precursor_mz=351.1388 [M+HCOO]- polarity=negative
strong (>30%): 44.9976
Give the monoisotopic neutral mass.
306.1402
Possible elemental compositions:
C24H18 (-0.8 ppm), C16H22N2O2S (+1.3 ppm), C14H24FO4P (+3.2 ppm); 16 CHNOPSFCl formulas within 5 ppm
Based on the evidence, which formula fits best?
C16H22N2O2S
Any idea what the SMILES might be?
Cc1ccc(SCCC(=O)N2CCC(C(N)=O)CC2)cc1
Instrument:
Orbitrap ID-X
CE:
NCE 60%
